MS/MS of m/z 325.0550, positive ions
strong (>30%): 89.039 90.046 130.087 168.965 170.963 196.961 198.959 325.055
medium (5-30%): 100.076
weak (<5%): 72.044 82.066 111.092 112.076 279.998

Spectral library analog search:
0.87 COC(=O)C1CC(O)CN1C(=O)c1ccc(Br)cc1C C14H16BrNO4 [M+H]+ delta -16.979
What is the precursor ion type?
[M+H]+
Formula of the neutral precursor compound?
C14H17BrN2O2
Molecular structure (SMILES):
CCNC(=O)C1CN(C(=O)c2cc(C)cc(Br)c2)C1
Instrument:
Bruker timsTOF Pro 2
CE:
stepped 20/40/60 eV
CCS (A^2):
172.0
